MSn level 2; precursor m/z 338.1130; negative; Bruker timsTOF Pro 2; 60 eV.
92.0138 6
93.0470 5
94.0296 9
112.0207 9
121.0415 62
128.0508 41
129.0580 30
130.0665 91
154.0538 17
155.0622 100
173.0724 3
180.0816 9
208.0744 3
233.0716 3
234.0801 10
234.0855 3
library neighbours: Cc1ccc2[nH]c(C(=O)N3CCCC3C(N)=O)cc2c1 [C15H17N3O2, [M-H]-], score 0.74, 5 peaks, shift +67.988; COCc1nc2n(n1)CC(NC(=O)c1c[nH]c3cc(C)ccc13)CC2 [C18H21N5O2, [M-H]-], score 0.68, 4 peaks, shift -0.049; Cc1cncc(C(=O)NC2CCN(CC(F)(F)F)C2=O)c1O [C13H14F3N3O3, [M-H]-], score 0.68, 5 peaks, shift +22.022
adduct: [M-H]-
formula: C16H16F3N3O2
name: (3S,4S)-1-(6-methyl-1H-indole-2-carbonyl)-4-(trifluoromethyl)pyrrolidine-3-carboxamide
smiles: Cc1ccc2cc(C(=O)N3CC(C(N)=O)C(C(F)(F)F)C3)[nH]c2c1
